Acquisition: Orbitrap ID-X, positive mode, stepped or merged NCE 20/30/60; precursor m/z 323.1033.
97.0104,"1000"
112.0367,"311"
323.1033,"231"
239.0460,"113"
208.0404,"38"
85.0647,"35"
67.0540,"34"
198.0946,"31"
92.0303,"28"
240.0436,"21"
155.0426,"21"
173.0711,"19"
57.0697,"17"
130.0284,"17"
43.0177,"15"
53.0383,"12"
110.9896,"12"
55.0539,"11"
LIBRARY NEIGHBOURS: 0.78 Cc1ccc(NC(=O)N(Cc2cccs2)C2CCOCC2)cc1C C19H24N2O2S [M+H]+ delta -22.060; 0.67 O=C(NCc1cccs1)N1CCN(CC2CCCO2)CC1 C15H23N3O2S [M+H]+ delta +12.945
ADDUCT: [M+H]+
FORMULA: C13H17F3N2O2S
SMILES: O=C(NC1CCOCC1)N(Cc1ccsc1)CC(F)(F)F
